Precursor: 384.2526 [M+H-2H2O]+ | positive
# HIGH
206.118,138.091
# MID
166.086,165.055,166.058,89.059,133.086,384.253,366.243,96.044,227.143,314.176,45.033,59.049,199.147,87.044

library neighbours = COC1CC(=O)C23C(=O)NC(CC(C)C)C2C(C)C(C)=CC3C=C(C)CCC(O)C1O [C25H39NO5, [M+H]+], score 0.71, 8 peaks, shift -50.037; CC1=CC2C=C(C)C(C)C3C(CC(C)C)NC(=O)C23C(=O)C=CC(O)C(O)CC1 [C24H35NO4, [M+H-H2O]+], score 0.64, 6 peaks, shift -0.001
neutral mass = 419.2672
candidate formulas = C19H38ClN5O3 (+0.3 ppm), C19H37F4NO4 (+1.4 ppm), C24H37NO5 (-1.7 ppm), C17H37N7O3S (-3.4 ppm), C25H41NS2 (-3.8 ppm); 19 CHNOPSFCl formulas within 5 ppm
formula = C24H37NO5
fragments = 366.243 C24H32NO2+; 314.176 C19H24NO3+; 96.044 C5H6NO+
class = Cytochalasans / Aspochalasins
np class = Alkaloids; Pseudoalkaloids
smiles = C1(=O)CC(O)C(O)C(O)CCC(C)=CC2C=C(C)C(C)C3C(CC(C)C)NC(=O)C123
instrument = Orbitrap ID-X
collision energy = NCE 30%
